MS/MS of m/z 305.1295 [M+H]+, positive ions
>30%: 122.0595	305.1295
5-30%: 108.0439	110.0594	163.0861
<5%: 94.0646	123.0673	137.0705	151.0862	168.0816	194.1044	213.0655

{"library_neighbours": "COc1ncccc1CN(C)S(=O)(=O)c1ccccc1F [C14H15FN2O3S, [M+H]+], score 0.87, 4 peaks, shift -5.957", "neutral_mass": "304.1223", "formula": "C16H17FN2O3", "groups": "amide, methoxy, benzene ring, pyridine, aryl fluoride", "smiles": "c1ccc(CN(C)C(=O)COc2ccc(F)cc2)c(OC)n1", "name": "2-(4-FLUOROPHENOXY)-N-[(2-METHOXYPYRIDIN-3-YL)METHYL]-N-METHYLACETAMIDE", "instrument": "Orbitrap ID-X", "collision_energy": "NCE 20%"}
